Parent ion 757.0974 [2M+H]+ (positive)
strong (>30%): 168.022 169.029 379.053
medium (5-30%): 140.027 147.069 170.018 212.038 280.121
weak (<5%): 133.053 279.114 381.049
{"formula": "C17H15ClN2O4S", "smiles": "O=C1NCCc2ccc(S(=O)(=O)N3CCOc4ccc(Cl)cc43)cc21", "instrument": "Bruker timsTOF Pro 2", "collision_energy": "60 eV", "ccs": "243.9"}
